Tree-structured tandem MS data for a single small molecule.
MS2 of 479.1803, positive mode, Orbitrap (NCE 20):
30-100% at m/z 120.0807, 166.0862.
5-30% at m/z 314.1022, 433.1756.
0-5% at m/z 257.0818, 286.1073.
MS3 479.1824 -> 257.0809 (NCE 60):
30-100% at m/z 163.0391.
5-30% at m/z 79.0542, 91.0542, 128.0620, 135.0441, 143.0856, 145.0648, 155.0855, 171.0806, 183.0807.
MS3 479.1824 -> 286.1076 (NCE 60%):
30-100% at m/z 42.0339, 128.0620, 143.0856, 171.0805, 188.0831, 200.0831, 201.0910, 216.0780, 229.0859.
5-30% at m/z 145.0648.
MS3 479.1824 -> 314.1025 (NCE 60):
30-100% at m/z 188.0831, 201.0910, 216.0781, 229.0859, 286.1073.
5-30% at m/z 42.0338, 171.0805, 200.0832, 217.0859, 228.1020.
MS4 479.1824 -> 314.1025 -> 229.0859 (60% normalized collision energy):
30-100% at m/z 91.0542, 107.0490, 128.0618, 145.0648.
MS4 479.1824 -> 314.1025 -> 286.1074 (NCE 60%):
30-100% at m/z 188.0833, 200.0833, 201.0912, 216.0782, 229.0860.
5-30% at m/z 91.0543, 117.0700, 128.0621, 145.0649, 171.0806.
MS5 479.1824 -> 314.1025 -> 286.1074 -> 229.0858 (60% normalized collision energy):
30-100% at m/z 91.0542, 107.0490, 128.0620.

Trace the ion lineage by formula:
C26H27N2O7+ -(C11H14N2O3)-> C15H13O4+
C26H27N2O7+ -(C10H11NO3)-> C16H16NO4+
C26H27N2O7+ -(C9H11NO2)-> C17H16NO5+ -(C3H3NO2)-> C14H13O3+
C26H27N2O7+ -(C9H11NO2)-> C17H16NO5+ -(CO)-> C16H16NO4+ -(C2H3NO)-> C14H13O3+
Precursor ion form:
[M+H]+
Candidate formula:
C26H26N2O7
Based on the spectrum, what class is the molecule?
Organic acids and derivatives > Carboxylic acids and derivatives
Putative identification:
EiM07-17378
Give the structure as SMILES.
c1(CC(NC(=O)CNC(=O)COc2ccc3c4c(c(=O)oc3c2)CCCC4)C(=O)O)ccccc1
